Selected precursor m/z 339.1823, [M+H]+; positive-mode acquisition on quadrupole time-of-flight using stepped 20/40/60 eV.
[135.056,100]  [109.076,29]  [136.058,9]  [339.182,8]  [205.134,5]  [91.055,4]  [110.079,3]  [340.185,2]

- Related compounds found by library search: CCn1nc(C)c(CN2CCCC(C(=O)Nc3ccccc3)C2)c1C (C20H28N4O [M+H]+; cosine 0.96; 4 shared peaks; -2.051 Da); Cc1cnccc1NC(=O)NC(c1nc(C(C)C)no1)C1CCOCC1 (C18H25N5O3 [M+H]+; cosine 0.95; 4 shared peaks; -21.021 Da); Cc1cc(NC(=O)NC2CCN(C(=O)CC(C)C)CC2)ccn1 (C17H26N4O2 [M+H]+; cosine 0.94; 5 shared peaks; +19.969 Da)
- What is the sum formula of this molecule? C19H22N4O2
- Annotate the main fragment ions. 205.134 C12H17N2O+; 135.056 C7H7N2O+; 109.076 C6H9N2+; 91.055 C7H7+
- Indicative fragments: 91.055 = benzyl/tropylium
- Predicted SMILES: Cc1cc(NC(=O)NCC2CC(=O)N(Cc3ccccc3)C2)ccn1
